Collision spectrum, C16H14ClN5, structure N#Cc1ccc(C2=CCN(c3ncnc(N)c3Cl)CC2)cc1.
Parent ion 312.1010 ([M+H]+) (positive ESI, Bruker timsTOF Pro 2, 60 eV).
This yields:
> m/z:157.028 | h:100.0 | ion:C5H6ClN4+
> m/z:153.058 | h:2.5 | ion:C11H7N+
> m/z:130.017 | h:9.8 | ion:C4H5ClN3+
> m/z:129.010 | h:3.1 | ion:C4H4ClN3+
> m/z:128.001 | h:3.0 | ion:C4H3ClN3+
> m/z:112.991 | h:36.8 | ion:C4H2ClN2+
> m/z:103.006 | h:5.3
> m/z:100.990 | h:25.8
> m/z:87.996 | h:3.8
> m/z:85.980 | h:14.9
